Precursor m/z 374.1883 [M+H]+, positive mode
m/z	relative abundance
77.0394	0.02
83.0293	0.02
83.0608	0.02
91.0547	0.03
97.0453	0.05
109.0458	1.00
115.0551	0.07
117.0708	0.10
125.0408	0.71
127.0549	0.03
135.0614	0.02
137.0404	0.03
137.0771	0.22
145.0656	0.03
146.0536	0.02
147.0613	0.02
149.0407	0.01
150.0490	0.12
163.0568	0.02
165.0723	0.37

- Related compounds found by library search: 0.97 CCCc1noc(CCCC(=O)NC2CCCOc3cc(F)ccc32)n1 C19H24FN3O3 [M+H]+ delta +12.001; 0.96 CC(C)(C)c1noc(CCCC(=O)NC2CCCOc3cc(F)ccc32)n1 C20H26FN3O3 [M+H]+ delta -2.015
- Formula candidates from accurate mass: C20H24FN3O3 (+2.3 ppm), C13H32N3O5PS (+2.7 ppm), C15H33ClFN3S2 (+5.8 ppm), C17H28FN3O3S (-6.7 ppm), C15H33ClNO5P (+6.8 ppm); 68 CHNOPSFCl formulas within 10 ppm
- Write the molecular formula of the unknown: C20H24FN3O3
- Candidate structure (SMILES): O=C(CCc1nc(C2CCCC2)no1)NC1CCCOc2cc(F)ccc21
- Instrument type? Bruker timsTOF Pro 2
- Which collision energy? 60 eV
- CCS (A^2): 196.2
